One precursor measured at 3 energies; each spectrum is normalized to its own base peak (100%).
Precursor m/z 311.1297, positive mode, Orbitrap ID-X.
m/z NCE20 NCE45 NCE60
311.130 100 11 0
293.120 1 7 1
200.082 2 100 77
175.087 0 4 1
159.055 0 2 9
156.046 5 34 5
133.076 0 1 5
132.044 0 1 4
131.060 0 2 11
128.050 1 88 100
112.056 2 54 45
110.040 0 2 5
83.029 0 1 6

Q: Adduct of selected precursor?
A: [M+H]+
Q: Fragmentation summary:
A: 200.082 C11H10N3O+, 112.056 C6H7FN+
Q: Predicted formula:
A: C17H15FN4O
Q: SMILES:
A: Cc1cc(NC(=O)c2ccc(F)c(C)n2)n(-c2ccccc2)n1
